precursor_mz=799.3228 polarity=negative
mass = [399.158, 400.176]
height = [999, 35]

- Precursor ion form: [2M-H]-
- What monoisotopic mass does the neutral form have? 400.1648
- Based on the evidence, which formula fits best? C22H20N6O2
- Which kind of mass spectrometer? Bruker timsTOF Pro 2
- Energy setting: 20 eV
- Collision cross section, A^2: 276.4
